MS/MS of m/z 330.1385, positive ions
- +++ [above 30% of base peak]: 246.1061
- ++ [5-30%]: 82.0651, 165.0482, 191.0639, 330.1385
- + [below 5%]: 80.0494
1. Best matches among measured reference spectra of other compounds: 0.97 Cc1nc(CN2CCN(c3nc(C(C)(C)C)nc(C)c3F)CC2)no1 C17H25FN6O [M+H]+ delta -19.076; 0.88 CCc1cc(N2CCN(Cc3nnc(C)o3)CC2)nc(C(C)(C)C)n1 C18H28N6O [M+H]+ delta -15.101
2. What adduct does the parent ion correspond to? [M+H]+
3. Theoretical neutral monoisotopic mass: 329.1310
4. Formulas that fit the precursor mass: C8H21ClFN9S (-0.3 ppm), C16H19N5OS (+0.6 ppm), C13H20FN5O2S (-2.9 ppm), C13H17F6N3 (-4.4 ppm), C11H19F4N5S (+4.5 ppm); 23 CHNOPSFCl formulas within 5 ppm
5. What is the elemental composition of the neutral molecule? C16H19N5OS
6. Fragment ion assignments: 246.1061 C13H16N3S+, 191.0639 C10H11N2S+, 165.0482 C8H9N2S+, 82.0651 C5H8N+
7. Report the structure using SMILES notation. Cc1nnc(CN2CCN(c3nc4c(C)cccc4s3)CC2)o1
8. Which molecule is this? 4-methyl-2-{4-[(5-methyl-1,3,4-oxadiazol-2-yl)methyl]piperazin-1-yl}-1,3-benzothiazole
9. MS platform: Orbitrap ID-X
10. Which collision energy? NCE 30
